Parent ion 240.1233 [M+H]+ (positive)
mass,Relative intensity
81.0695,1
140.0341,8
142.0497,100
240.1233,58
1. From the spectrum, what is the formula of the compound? C12H17NO4
2. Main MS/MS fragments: 142.0497 C6H8NO3+; 140.0341 C6H6NO3+
3. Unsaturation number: 5
4. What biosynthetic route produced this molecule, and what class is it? Alkaloids; Nicotinic acid alkaloids
5. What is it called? Dihydroisoflavipucine
6. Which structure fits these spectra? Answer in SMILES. Cc1cc2c(c(=O)[nH]1)OC(C(O)CC(C)C)O2
7. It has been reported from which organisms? Aspergillus terreus
8. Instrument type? Orbitrap ID-X
9. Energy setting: 20% (normalized)
